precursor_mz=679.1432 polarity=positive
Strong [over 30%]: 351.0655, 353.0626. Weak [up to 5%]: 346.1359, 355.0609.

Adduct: [2M+Na]+
Formula: C13H17ClN4O2S
Instrument: Bruker timsTOF Pro 2
Collision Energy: 20/40/60 eV combined
Ccs: 253.6
